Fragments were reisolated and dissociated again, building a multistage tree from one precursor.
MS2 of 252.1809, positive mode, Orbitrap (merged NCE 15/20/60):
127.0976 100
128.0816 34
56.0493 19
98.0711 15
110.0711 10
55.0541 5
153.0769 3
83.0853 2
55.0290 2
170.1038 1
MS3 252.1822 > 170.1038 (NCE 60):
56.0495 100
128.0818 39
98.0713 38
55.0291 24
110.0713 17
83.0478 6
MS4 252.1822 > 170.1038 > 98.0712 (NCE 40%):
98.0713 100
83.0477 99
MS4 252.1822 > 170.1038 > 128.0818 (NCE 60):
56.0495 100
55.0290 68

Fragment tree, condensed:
C12H22N5O+ -(C6H10)-> C6H12N5O+ -(C2H4N2O)-> C4H8N3+
C12H22N5O+ -(C6H10)-> C6H12N5O+ -(CH2N2)-> C5H10N3O+
Question: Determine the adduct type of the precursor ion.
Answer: [M+H]+
Question: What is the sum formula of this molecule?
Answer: C12H21N5O
Question: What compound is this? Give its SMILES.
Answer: CCc1n[nH]c(CNC(=O)NC2(C)CCCC2)n1
